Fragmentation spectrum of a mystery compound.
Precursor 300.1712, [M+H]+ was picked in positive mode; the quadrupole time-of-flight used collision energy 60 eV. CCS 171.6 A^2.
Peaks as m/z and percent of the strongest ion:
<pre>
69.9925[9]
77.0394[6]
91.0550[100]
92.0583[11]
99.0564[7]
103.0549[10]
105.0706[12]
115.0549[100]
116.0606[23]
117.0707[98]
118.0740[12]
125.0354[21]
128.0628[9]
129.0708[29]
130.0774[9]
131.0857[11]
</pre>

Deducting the [M+H]+ adduct from the precursor gives 300.1712 - 1.0073 = 299.1639 Da.
Candidates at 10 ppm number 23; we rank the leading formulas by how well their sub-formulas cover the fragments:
C17H21N3O2 +1.8 ppm, 93%
C10H18FN9O +7.0 ppm, 82%
C10H21N9S -0.5 ppm, 80%
C15H20F3N3 +10.0 ppm, 80%
C14H22FN3O3 -2.0 ppm, 65%
Evidence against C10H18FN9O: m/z 125.0354 is matched only by C5H5N2O2+ from C17H21N3O2.
Given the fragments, C17H21N3O2 is the most plausible formula (+1.8 ppm; RDBE 9).
Assign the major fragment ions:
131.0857 C10H11+, loss of C7H11N3O2
129.0708 C10H9+, loss of C7H13N3O2
128.0628 C10H8+, loss of C7H14N3O2
125.0354 C5H5N2O2+, loss of C12H17N
117.0707 C9H9+, loss of C8H13N3O2
115.0549 C9H7+, loss of C8H15N3O2
105.0706 C8H9+, loss of C9H13N3O2
103.0549 C8H7+, loss of C9H15N3O2
91.0550 C7H7+, loss of C10H15N3O2; benzyl/tropylium
Substructures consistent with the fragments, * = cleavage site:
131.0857 *C(c1ccccc1)C(*)(C)C
129.0708 *C(c1ccccc1)C(*)(C)C
125.0354 *C(=O)Nc1cc(C)on1
117.0707 *CCC(*)c1ccccc1
Result: 2,2-dimethyl-N-(5-methyl-1,2-oxazol-3-yl)-3-phenylpyrrolidine-1-carboxamide | C17H21N3O2 | Cc1cc(NC(=O)N2CCC(c3ccccc3)C2(C)C)no1
Stereo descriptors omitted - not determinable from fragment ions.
